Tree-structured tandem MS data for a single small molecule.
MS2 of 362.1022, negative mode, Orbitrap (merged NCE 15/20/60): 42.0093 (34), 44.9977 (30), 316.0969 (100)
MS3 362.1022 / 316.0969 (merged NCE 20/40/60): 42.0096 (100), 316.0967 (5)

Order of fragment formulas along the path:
C16H17ClN5O3-, minus CH2O2 gives C15H15ClN5O-
Question: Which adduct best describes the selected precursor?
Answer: [M+HCOO]-
Question: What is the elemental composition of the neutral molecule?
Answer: C15H16ClN5O
Question: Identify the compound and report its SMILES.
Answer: CCCn1nnnc1NCc1ccc(-c2ccccc2Cl)o1
